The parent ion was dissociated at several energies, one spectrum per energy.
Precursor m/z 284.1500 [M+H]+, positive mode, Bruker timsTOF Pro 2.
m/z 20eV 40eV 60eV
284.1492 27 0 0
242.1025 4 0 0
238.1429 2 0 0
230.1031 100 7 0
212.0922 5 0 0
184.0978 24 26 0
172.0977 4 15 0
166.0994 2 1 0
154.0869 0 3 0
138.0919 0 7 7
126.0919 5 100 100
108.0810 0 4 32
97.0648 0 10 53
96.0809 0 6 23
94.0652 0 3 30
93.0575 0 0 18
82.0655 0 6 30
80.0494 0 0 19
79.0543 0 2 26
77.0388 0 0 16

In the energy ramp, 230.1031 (C10H16NO5+) starts as the base peak and 126.0919 (C7H12NO+) ends as it.
{"fragments": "230.1031 C10H16NO5+; 184.0978 C9H14NO3+; 172.0977 C8H14NO3+; 126.0919 C7H12NO+; 108.0810 C7H10N+; 97.0648 C6H9O+; 96.0809 C6H10N+; 94.0652 C6H8N+", "formula": "C14H21NO5", "smiles": "O=C(COCC1CC1)N1CC2COCCC2(C(=O)O)C1"}
